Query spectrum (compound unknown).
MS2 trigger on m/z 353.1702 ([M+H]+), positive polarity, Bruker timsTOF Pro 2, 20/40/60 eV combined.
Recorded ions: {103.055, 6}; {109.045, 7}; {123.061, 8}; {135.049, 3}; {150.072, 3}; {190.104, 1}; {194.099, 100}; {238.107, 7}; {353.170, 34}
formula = C18H25FN2O2S
smiles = CSC1CCN(C(=O)C(c2cccc(F)c2)N2CCOCC2)CC1
